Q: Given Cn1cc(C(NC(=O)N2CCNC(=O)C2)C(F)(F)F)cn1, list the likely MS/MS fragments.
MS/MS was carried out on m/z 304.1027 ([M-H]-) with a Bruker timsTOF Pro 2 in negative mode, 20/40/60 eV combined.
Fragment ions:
| m/z | rel. int. | ion |
|---|---|---|
| 97.041 | 30 | C4H5N2O- |
| 99.057 | 13 | C4H7N2O- |
| 166.042 | 18 | C7H5FN3O- |
| 175.062 | 11 | C8H7N4O- |
| 184.033 | 87 | C7H4F2N3O- |
| 201.078 | 8 | C10H9N4O- |
| 204.039 | 11 | C7H5F3N3O- |
| 234.101 | 16 | C10H12N5O2- |
| 244.085 | 9 | C11H10N5O2- |
| 264.091 | 23 | C11H11FN5O2- |
| 284.097 | 100 | C11H12F2N5O2- |
| 304.104 | 34 | C11H13F3N5O2- |
